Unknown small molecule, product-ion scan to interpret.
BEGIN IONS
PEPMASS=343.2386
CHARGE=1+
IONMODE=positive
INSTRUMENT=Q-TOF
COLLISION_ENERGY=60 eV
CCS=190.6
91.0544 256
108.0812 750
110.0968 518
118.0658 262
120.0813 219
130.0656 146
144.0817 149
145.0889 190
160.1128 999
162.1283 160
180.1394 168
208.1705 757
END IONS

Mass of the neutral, [M+H]+ basis: 343.2386 - 1.0073 = 342.2313 Da
A 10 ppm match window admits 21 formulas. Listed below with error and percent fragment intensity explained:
C14H30N8S -0.3 ppm, 90%
C21H30N2O2 +1.7 ppm, 100%
C14H27FN8O +6.2 ppm, 94%
C17H26N8 +9.6 ppm, 96%
The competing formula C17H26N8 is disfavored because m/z 180.1394, explained by C21H30N2O2 as C11H18NO+, is not a subformula ion of it.
Top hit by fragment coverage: C21H30N2O2 [+1.7 ppm, RDBE 8]
Top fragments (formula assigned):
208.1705 C13H22NO+, loss of C8H9NO
160.1128 C11H14N+, loss of C10H17NO2
118.0658 C8H8N+, loss of C13H23NO2
110.0968 C7H12N+, loss of C14H19NO2
108.0812 C7H10N+, loss of C14H21NO2
Identification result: 1-(4-methylphenyl)-3-{3-oxa-9-azaspiro[5.5]undecan-9-yl}piperidin-2-one (C21H30N2O2) with SMILES Cc1ccc(N2CCCC(N3CCC4(CCOCC4)CC3)C2=O)cc1.
